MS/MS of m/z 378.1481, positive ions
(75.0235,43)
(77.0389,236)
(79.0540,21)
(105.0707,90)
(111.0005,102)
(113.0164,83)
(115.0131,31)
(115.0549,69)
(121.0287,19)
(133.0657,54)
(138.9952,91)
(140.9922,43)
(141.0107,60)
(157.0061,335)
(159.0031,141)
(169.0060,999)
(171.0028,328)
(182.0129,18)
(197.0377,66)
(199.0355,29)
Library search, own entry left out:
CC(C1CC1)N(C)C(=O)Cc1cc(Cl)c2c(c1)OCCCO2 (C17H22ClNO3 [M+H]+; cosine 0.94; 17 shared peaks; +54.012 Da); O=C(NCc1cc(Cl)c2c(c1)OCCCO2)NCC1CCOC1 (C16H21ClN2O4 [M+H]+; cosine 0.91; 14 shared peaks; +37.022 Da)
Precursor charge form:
[M+H]+
Candidate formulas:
C26H19NO2 (-2.0 ppm), C20H24ClNO4 (+3.8 ppm), C10H22ClF2N7O4 (+4.9 ppm); 97 CHNOPSFCl formulas within 10 ppm
Formula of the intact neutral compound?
C20H24ClNO4
Proposed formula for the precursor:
C20H25ClNO4+
Canonical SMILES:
c1c(CCNCc2cc(Cl)c3c(c2)OCCCO3)ccc(OC)c1OC
Instrument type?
Bruker timsTOF Pro 2
Energy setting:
60 eV
Collision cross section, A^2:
187.4
